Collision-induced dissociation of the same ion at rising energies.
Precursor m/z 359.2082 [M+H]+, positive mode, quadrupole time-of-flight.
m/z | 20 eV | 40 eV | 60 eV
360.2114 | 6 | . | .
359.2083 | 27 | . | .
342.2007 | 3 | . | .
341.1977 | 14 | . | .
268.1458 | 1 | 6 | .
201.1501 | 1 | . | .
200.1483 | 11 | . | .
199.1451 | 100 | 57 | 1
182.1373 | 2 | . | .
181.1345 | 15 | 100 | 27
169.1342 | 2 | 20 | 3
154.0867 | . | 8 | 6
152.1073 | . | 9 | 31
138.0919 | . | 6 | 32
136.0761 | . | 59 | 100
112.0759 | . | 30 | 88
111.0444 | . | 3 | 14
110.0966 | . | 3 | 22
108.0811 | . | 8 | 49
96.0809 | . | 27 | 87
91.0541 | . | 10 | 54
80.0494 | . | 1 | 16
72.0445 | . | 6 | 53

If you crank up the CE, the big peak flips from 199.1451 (C10H19N2O2+) to 136.0761 (C8H10NO+).
1. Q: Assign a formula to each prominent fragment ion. 341.1977 C19H25N4O2+; 199.1451 C10H19N2O2+; 181.1345 C10H17N2O+; 169.1342 C9H17N2O+; 152.1073 C9H14NO+; 138.0919 C8H12NO+; 136.0761 C8H10NO+; 112.0759 C6H10NO+
2. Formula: C19H26N4O3
3. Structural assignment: c1(Cc2ccccc2)noc(CN2CCCC(O)(CC(=O)N(C)C)C2)n1
